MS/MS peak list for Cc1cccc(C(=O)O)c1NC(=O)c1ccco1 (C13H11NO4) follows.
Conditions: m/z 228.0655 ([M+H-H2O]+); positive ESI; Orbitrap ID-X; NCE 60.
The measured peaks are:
77.038 = 3.8 C6H5+
95.012 = 100.0 C5H3O2+
95.049 = 16.9 C6H7O+
96.044 = 5.1
104.049 = 67.8 C7H6N+
132.044 = 4.5 C8H6NO+
160.039 = 21.5 C9H6NO2+
